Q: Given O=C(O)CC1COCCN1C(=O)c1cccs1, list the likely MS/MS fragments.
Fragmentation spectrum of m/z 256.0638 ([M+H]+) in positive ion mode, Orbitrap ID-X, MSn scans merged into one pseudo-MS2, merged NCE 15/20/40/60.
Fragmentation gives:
INTENSE (over 30%): [110.9898 [C5H3OS+]	196.0426 [C9H10NO2S+]]
MODERATE (5 to 30%): [82.9949 [C4H3S+]	86.0599 [C4H8NO+]	128.0706 [C6H10NO2+]	238.0534 [C11H12NO3S+]	256.0639 [C11H14NO4S+]]
FAINT (up to 5%): [58.0650 [C3H8N+]	154.0320 [C7H8NOS+]]
